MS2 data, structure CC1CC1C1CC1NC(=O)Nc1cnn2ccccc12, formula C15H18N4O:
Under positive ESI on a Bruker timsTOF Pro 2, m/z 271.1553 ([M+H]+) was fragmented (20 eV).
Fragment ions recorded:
95.0861 [16%]
107.0611 [13%]
112.1128 [14%]
132.0564 [2%]
134.0723 [100%]
160.0516 [66%]
177.0779 [2%]
189.0786 [2%]
271.1563 [46%]
Ion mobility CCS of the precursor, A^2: 168.3
